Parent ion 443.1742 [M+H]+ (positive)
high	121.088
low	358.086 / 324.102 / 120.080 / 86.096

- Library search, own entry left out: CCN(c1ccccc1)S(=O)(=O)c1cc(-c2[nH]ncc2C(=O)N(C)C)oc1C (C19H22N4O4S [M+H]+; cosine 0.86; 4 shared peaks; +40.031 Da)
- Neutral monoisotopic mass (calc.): 442.1675
- Molecular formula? C22H26N4O4S
- SMILES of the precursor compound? Cc1ccc(N(C)S(=O)(=O)c2cc(-c3[nH]ncc3C(=O)N3CCCCC3)oc2C)cc1
- What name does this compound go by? N,2-DIMETHYL-N-(4-METHYLPHENYL)-5-[4-(PIPERIDINE-1-CARBONYL)-1H-PYRAZOL-5-YL]FURAN-3-SULFONAMIDE
- Instrument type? Orbitrap ID-X
- Which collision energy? NCE 30
